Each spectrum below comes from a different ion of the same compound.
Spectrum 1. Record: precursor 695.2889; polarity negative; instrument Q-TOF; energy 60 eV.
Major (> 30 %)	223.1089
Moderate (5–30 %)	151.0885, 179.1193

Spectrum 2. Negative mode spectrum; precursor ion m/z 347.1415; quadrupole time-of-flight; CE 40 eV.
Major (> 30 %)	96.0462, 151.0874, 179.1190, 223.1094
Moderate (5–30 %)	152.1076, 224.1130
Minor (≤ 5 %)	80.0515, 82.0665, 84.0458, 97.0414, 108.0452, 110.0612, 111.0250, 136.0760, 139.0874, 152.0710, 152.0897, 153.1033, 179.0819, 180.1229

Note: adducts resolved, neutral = 348.1481 from 695.2889 as [2M-H]-; 348.1488 from 347.1415 as [M-H]-.
Formula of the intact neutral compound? C18H21FN2O4. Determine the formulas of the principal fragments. from the [M-H]- precursor, 179.1190 C10H15N2O-; 152.1076 C9H14NO-; 151.0874 C8H11N2O-; 110.0612 C6H8NO-. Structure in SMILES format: C1(C(=O)O)CCC(C(=O)N2CCOc3ccc(F)cc3C2)N1C1CC1.
